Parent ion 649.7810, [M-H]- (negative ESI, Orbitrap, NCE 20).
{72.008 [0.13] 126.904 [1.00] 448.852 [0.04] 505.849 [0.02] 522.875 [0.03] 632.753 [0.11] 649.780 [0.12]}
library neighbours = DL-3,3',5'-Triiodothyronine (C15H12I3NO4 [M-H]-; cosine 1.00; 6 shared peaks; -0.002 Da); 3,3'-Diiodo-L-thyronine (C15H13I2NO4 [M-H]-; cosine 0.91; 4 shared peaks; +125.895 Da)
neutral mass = 650.7901
formula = C15H12I3NO4
fragments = 632.753 C15H8I3O4-; 522.875 C15H11I2NO4-; 448.852 C13H7I2O2-; 126.904 I-; 72.008 C2H2NO2-
np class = Amino acids and Peptides / Small peptides / Aminoacids
groups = carboxylic acid; phenol; primary amine; benzene ring
name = liothyronine
smiles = NC(Cc1cc(I)c(Oc2ccc(O)c(I)c2)c(I)c1)C(=O)O
reported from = Homo sapiens
